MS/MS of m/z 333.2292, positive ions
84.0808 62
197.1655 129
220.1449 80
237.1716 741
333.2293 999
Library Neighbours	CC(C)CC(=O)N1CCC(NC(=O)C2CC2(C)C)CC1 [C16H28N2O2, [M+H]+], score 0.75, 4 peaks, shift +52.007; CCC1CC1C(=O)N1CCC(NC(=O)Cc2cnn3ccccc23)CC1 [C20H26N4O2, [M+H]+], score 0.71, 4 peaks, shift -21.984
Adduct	[M+H]+
Neutral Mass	332.2212
Candidate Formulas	C18H28N4O2 (+2.1 ppm), C16H33N2O3P (-2.9 ppm), C15H32N4O2S (-8.0 ppm); 14 CHNOPSFCl formulas within 10 ppm
Formula	C18H28N4O2
Groups	amide, piperidine, pyrazole
Smiles	Cc1n[nH]c(C)c1CC(=O)N1CCCC(NC(=O)C2CCCC2)C1
Instrument	Bruker timsTOF Pro 2
Collision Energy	20 eV
Ccs	185.5
